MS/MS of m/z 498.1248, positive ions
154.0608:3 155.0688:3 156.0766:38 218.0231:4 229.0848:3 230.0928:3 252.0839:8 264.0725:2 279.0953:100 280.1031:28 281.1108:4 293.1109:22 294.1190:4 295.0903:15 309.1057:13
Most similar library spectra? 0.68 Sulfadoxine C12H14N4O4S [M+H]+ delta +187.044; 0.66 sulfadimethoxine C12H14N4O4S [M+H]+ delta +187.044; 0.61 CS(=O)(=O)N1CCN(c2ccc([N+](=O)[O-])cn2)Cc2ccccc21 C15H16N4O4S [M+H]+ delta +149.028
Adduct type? [M+H]+
Formulas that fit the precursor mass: C22H22ClF2N3O6 (+2.0 ppm), C17H18F6N7O2P (+2.3 ppm), C10H22ClF6N9O3S (+3.3 ppm), C23H23N5O4S2 (-3.3 ppm); 212 CHNOPSFCl formulas within 5 ppm
Composition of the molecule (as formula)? C23H23N5O4S2
Can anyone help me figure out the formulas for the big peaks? 281.1108 C17H17N2S+; 279.0953 C17H15N2S+; 218.0231 C6H8N3O4S+; 156.0766 C6H10N3O2+; 154.0608 C6H8N3O2+
Candidate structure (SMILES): CCc1ccc(-c2csc(Nc3ccc(S(=O)(=O)Nc4cc(OC)nc(OC)n4)cc3)n2)cc1
Instrument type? Orbitrap ID-X
Energy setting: 45% (normalized)
